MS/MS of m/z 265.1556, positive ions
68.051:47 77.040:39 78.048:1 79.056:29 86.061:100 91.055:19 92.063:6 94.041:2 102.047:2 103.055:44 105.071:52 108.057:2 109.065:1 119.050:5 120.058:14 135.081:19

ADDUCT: [M+H]+
NEUTRAL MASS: 264.1474
CANDIDATE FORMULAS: C7H20N8OS (+0.9 ppm), C13H25ClO3 (-3.4 ppm), C14H20N2O3 (+3.5 ppm), C14H20F4 (-6.8 ppm), C11H24N2O3S (-9.2 ppm); 12 CHNOPSFCl formulas within 10 ppm
FORMULA: C14H20N2O3
GROUPS: amide; alcohol; methoxy; secondary amine; benzene ring; pyrrolidine
SMILES: C(CNC(=O)C1CC(O)CN1)c1cccc(OC)c1
NAME: 4-hydroxy-N-[2-(3-methoxyphenyl)ethyl]pyrrolidine-2-carboxamide
INSTRUMENT: Bruker timsTOF Pro 2
COLLISION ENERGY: 60 eV
